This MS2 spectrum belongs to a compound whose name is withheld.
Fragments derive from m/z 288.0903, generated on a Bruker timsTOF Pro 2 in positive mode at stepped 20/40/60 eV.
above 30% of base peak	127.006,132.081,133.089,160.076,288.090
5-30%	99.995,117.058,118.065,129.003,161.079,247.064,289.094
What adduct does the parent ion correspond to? [M+H]+. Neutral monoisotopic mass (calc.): 287.0825. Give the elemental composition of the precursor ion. C15H15ClN3O+. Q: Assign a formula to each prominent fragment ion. 160.076 C10H10NO+, 133.089 C9H11N+, 132.081 C9H10N+, 127.006 C5H4ClN2+, 117.058 C8H7N+. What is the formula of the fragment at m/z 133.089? C9H11N+. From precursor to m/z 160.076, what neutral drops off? C5H5ClN2. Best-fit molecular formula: C15H14ClN3O. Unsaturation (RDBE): 10. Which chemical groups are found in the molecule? amide, benzene ring, pyrimidine, aryl chloride. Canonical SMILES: n1c(C)ncc(Cl)c1C(=O)N1CCCc2ccccc21. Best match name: 1-(5-chloro-2-methylpyrimidine-4-carbonyl)-1,2,3,4-tetrahydroquinoline.
